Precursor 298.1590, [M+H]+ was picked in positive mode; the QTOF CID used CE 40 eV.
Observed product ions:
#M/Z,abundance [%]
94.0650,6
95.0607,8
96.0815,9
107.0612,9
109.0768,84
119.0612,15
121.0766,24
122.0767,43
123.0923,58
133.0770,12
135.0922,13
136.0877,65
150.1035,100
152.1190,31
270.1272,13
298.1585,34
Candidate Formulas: C22H19N (-0.1 ppm), C14H23N3O2S (+2.1 ppm), C12H28NO3PS (-3.5 ppm); 20 CHNOPSFCl formulas within 10 ppm
Formula: C14H23N3O2S
Fragments: 152.1190 C8H14N3+; 150.1035 C8H12N3+; 136.0877 C7H10N3+; 135.0922 C8H11N2+; 123.0923 C7H11N2+; 121.0766 C7H9N2+; 119.0612 C7H7N2+; 109.0768 C6H9N2+
Smiles: Cn1ncc2c1CCCN(S(=O)(=O)CCC1CCC1)C2
